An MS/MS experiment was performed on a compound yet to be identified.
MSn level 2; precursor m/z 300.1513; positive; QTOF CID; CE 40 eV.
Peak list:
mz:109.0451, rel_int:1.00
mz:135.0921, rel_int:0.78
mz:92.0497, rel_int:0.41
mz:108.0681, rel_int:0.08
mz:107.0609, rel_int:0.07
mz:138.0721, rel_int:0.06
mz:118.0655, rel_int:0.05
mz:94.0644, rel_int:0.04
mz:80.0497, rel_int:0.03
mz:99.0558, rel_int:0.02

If [M+H]+ is correct, the neutral compound is 300.1513 - 1.0073 = 299.1440 Da.
formula_candidates=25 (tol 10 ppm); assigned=C17H18FN3O; error=+2.1 ppm; rdbe=10
Assign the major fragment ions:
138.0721 C8H9FN+, loss of C9H10N2O
135.0921 C8H11N2+, loss of C9H8FNO
118.0655 C8H8N+, loss of C9H11FN2O
109.0451 C7H6F+, loss of C10H13N3O; fluorobenzyl
108.0681 C6H8N2+, loss of C11H11FNO
107.0609 C6H7N2+, loss of C11H12FNO
94.0644 C6H8N+, loss of C11H11FN2O
92.0497 C6H6N+, loss of C11H13FN2O
80.0497 C5H6N+, loss of C12H13FN2O
Candidate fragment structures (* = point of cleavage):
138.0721 *CN(*)Cc1ccc(F)cc1
135.0921 *CC(*)NCc1ccccn1
109.0451 *Cc1ccc(F)cc1
108.0681 *NCc1ccccn1
In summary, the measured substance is O=C1C(NCc2ccccn2)CCN1Cc1ccc(F)cc1, of composition C17H18FN3O.
